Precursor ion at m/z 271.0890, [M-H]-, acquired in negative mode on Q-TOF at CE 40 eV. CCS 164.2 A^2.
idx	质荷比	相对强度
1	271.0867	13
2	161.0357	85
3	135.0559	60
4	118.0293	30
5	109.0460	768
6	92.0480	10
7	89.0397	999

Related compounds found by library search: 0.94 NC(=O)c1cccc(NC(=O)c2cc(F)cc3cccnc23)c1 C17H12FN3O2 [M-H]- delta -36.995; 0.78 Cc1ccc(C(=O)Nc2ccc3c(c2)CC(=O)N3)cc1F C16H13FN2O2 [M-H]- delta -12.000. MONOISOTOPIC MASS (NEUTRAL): 272.0961. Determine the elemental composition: C15H13FN2O2. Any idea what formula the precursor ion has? C15H12FN2O2-. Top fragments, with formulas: 161.0357 C8H5N2O2-, 135.0559 C7H7N2O-, 118.0293 C7H4NO-, 109.0460 C7H6F-, 89.0397 C7H5-. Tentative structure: Cc1c(F)cccc1C(=O)Nc1cccc(C(N)=O)c1.
